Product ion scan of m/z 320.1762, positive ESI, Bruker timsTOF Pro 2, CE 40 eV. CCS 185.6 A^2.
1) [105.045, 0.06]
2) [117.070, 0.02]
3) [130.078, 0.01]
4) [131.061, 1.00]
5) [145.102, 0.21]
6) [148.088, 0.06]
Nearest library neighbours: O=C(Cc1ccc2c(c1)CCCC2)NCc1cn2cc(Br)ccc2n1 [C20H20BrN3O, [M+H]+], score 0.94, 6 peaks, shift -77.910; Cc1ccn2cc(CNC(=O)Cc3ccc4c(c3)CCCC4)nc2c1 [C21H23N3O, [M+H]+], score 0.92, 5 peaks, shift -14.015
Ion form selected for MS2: [M+H]+
Formula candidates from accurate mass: C12H23ClFN7 (+0.5 ppm), C20H21N3O (+1.4 ppm), C11H24F3N3O4 (-9.3 ppm); 23 CHNOPSFCl formulas within 10 ppm
Molecular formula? C20H21N3O
Fragment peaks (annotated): 148.088 C8H10N3+, 145.102 C11H13+, 131.061 C8H7N2+
Compound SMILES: O=C(Cc1ccc2c(c1)CCCC2)NCc1cn2ccccc2n1
